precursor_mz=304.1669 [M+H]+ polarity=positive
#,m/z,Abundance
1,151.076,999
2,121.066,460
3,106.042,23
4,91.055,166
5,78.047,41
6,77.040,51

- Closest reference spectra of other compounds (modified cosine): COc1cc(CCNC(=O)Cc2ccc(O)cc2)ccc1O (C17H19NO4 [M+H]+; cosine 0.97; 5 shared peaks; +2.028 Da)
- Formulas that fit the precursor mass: C9H21N9OS (+2.1 ppm), C16H21N3O3 (+4.4 ppm), C16H21F4N (-4.6 ppm), C21H21NO (-8.9 ppm); 22 CHNOPSFCl formulas within 10 ppm
- MolecularFormula: C16H21N3O3
- Fragmentation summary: 151.076 C9H11O2+; 121.066 C8H9O+; 91.055 C7H7+
- Peaks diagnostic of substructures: 121.066 = methoxybenzyl; 91.055 = benzyl/tropylium; 77.040 = phenyl
- Connectivity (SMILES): COc1ccc(CN2CCC(c3nc(C)no3)C2)c(OC)c1
- MS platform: Bruker timsTOF Pro 2
- Energy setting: 20/40/60 eV combined
